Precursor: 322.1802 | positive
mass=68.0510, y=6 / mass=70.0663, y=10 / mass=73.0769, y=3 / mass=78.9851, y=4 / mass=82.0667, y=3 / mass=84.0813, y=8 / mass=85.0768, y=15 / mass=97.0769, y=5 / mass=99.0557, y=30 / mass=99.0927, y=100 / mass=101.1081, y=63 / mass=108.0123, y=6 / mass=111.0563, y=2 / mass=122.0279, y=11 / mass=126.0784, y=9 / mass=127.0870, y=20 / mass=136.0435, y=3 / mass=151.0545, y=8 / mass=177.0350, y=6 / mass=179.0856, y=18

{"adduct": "[M+H]+", "formula": "C13H27N3O4S", "fragments": "179.0856 C6H15N2O2S+; 127.0870 C6H11N2O+; 101.1081 C5H13N2+; 99.0927 C5H11N2+; 99.0557 C4H7N2O+", "smiles": "CCC(C)(CNC(=O)N1CCCN(S(C)(=O)=O)CC1)OC", "instrument": "Bruker timsTOF Pro 2", "collision_energy": "60 eV", "ccs": "165.6"}
